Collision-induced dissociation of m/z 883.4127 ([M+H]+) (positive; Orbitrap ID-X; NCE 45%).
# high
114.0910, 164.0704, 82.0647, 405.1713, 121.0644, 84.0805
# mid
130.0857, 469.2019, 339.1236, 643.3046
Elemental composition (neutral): C49H54N8O8. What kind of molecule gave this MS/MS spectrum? Organoheterocyclic compounds / Naphthopyrans. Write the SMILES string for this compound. COCC1CC(c2ncc(-c3ccc4c(c3)COc3cc5c(ccc6[nH]c(C7CCC(C)N7C(=O)C(NC(=O)OC)C(C)C)nc65)cc3-4)[nH]2)N(C(=O)C(NC(=O)OC)c2ccccc2)C1. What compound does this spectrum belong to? Velpatasvir.
